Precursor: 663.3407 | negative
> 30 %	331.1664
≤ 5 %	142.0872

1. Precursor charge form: [2M-H]-
2. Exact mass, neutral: 332.1736
3. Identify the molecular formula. C18H24N2O4
4. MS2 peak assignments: 331.1664 C18H23N2O4-
5. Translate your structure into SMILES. O=C(O)CC1CCCN(C(=O)NCc2cccc3c2CCOC3)C1
6. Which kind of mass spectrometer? Bruker timsTOF Pro 2
7. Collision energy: 20 eV
8. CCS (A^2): 247.4
